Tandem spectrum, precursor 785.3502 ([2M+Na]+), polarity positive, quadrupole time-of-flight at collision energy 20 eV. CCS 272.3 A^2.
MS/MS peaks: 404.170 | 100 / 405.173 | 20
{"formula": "C20H23N5O3", "fragments": "404.170 C20H23N5NaO3+"}
